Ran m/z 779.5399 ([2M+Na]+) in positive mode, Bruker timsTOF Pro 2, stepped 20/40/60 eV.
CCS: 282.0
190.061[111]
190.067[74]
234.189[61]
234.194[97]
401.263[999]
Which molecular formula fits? C19H34N6O2
Main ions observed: 234.194 C12H25N3Na+, 190.061 C9H8N3O2+
Putative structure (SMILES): COCCn1cc(NC(=O)NCC2(N3CCCCC3)CCN(C)CC2)cn1
